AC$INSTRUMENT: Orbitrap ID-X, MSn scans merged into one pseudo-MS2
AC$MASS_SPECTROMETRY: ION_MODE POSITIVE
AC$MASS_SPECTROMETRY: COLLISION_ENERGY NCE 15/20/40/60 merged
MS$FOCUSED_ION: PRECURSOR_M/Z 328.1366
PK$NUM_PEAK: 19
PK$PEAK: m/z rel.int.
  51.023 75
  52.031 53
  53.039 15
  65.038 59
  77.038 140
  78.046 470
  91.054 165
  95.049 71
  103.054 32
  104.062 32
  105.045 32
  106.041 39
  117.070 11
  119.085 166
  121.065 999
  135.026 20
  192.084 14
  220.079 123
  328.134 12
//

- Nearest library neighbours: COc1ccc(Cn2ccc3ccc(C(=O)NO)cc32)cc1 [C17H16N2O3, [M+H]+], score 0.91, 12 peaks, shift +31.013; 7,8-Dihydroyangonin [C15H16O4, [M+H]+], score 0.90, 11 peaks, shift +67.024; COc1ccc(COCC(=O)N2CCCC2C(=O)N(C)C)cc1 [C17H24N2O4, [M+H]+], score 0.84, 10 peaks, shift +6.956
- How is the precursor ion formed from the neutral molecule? [M+H]+
- Which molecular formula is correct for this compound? C19H21NO2S
- Key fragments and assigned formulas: 121.065 C8H9O+, 119.085 C9H11+, 91.054 C7H7+, 78.046 C6H6+, 77.038 C6H5+
- DBE: 10
- Which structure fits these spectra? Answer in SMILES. CCc1ccc(C2SCC(=O)N2Cc2ccc(OC)cc2)cc1
